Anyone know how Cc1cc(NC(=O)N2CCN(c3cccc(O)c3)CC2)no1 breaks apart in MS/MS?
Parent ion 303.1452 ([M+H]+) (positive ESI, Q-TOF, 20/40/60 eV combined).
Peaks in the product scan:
major, above 30% of base peak: m/z 125.0350 [C5H5N2O2+], 136.0761 [C8H10NO+], 179.1183 [C10H15N2O+]
moderate, 5-30%: m/z 91.0543, 122.0606 [C7H8NO+]
minor, below 5%: m/z 107.0500 [C7H7O+], 134.0613 [C8H8NO+], 177.1026 [C10H13N2O+]
CCS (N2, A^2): 166.3
